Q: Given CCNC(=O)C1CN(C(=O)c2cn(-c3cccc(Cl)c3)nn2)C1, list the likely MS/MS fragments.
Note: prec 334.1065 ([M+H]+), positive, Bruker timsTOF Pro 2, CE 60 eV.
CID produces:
+++, over 30%	111.000 123.001 150.011 178.006
++, 5 to 30%	100.076 114.035 115.042 116.050 117.058 138.011
+, up to 5%	75.024 89.040 143.060 144.069 169.077 179.038
CCS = 183.8
